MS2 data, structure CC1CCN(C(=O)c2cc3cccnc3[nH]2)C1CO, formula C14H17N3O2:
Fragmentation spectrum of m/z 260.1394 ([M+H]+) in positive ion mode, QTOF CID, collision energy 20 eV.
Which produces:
Large: 260.140 [C14H18N3O2+], 145.040 [C8H5N2O+], 98.097 [C6H12N+] | Medium: 242.130 [C14H16N3O+], 163.051, 116.108 [C6H14NO+] | Small: 117.046 [C7H5N2+]
Collision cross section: 161.8
